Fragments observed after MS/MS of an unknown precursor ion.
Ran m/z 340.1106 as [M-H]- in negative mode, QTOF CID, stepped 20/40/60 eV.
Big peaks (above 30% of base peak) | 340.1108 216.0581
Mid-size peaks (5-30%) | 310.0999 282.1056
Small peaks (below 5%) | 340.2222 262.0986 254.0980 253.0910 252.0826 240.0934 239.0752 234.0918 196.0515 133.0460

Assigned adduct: [M-H]-. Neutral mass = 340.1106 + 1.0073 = 341.1179 Da.
Elemental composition C18H16FN3O3 (+0.9 ppm, RDBE 12), picked from 63 formulas within 10 ppm.
Reading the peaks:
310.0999 C17H13FN3O2-, loss of formaldehyde (CH2O)
282.1056 C16H13FN3O-, loss of C2H2O2
240.0934 C14H11FN3-, loss of C4H4O3
216.0581 C11H7FN3O-, loss of C7H8O2
Fragment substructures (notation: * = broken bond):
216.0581 *C(=O)Nc1cc(-c2cc(C)ccc2F)n[nH]1
Assigned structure c12c(coc1C(=O)Nc1cc(-c3cc(C)ccc3F)n[nH]1)COCC2; molecular formula C18H16FN3O3.
